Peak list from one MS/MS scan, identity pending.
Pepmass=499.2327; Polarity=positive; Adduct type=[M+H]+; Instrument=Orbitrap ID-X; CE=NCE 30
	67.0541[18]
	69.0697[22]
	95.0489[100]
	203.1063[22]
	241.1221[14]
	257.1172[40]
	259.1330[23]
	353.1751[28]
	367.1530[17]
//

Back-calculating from [M+H]+, 499.2327 - 1.0073 yields a neutral mass of 498.2254 Da.
Candidates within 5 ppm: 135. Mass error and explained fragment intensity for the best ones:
C28H34O8 +0.1 ppm, 100%
C22H27FN10O3 +0.5 ppm, 100%
C15H35N10O5PS +0.8 ppm, 100%
Tie-break: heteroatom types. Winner C28H34O8 (+0.1 ppm, RDBE 12); runner-up C22H27FN10O3 needs more element kinds.
Consistent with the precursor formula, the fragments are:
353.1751 C22H25O4+, loss of C6H10O4
259.1330 C16H19O3+, loss of C12H16O5
257.1172 C16H17O3+, loss of C12H18O5
95.0489 C6H7O+, loss of C22H28O7
69.0697 C5H9+, loss of C23H26O8; prenyl cation
Natural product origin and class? Polyketides > Aromatic polyketides
The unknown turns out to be Dihydrotrichotetronine; its formula is C28H34O8 and its SMILES is CC=CC=CC(O)=C1C(=O)C2(C)C(=O)C(C)(O)C1C(C1(C)OC(=O)C(C)=C1O)C2C(=O)CCC=CC.
